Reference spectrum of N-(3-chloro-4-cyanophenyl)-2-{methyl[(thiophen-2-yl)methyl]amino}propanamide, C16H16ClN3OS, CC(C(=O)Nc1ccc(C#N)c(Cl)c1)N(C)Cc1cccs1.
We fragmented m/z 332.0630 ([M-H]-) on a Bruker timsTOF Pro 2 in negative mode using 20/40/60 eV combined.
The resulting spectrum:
115.0304 141 C7H3N2-
151.0072 706 C7H4ClN2-
170.0490 23
189.9940 99 C9H3ClN2O-
205.0182 302 C10H6ClN2O-
236.0591 24 C11H11ClN3O-
332.0638 999 C16H15ClN3OS-
Collision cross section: 180.9
